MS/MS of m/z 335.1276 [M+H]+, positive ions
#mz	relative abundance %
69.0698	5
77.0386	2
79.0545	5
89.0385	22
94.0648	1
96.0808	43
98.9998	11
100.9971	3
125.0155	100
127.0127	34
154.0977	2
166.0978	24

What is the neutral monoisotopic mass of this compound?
334.1197
Formula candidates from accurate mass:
C16H19ClN4O2 (+2.0 ppm), C10H21ClF2N4O4 (-4.8 ppm), C11H25ClFN2O4P (-6.4 ppm), C13H22F4O3S (-6.7 ppm), C11H17ClF2N8 (-8.8 ppm); 74 CHNOPSFCl formulas within 10 ppm
Formula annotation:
C16H19ClN4O2
Assign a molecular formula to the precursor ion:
C16H20ClN4O2+
Label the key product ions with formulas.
166.0978 C8H12N3O+; 125.0155 C7H6Cl+; 89.0385 C7H5+; 79.0545 C6H7+; 69.0698 C5H9+
Do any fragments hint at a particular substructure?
125.0155 = chlorobenzyl, 77.0386 = phenyl
Tentative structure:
O=C(Cn1nc2n(c1=O)CCCCC2)NCc1ccccc1Cl
Which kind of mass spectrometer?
Bruker timsTOF Pro 2
Energy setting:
60 eV
Collision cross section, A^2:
179.9
